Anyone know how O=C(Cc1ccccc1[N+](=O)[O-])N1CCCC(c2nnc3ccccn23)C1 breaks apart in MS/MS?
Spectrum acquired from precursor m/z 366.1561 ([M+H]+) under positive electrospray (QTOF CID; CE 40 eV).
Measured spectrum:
Peak m/z = 134.0718, 136.0398, 146.0717, 174.1033, 186.1032, 203.1298, 229.1090, 366.1560
Intensity = 7, 17, 13, 74, 16, 100, 27, 18
Collision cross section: 173.4
